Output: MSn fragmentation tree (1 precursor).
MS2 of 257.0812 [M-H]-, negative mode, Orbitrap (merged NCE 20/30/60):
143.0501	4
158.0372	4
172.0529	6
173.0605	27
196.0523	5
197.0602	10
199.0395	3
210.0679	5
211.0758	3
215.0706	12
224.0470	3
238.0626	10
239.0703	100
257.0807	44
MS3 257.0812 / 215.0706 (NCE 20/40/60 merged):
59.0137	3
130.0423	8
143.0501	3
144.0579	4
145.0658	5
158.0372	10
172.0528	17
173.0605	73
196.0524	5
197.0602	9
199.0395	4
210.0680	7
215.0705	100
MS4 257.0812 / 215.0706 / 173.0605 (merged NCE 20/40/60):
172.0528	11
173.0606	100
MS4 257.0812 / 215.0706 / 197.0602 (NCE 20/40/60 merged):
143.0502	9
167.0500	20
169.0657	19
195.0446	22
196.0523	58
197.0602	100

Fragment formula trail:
C15H13O4-, minus C2H2O gives C13H11O3-, minus C2H2O gives C11H9O2-
C15H13O4-, minus C2H2O gives C13H11O3-, minus H2O gives C13H9O2-
Formula: C15H14O4. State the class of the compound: Naphthols and derivatives. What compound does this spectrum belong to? Beijinchrome D. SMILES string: C(C)(=O)c1c(O)cc2cccc3c2c1CC(C)(O)O3. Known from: Nocardia beijingensis.
